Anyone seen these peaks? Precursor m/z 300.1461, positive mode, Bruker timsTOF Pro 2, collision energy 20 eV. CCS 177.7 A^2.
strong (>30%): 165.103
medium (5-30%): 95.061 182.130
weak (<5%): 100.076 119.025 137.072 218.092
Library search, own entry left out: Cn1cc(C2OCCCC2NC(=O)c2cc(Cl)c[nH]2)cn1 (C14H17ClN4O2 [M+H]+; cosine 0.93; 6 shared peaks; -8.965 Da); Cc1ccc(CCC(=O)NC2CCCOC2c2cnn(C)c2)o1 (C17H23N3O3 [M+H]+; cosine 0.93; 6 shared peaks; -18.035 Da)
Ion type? [M+H]+
Chemical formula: C15H17N5O2
Formula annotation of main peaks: 182.130 C9H16N3O+, 165.103 C9H13N2O+, 95.061 C5H7N2+
Tentative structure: Cn1cc(C2OCCCC2NC(=O)c2c[nH]c(C#N)c2)cn1
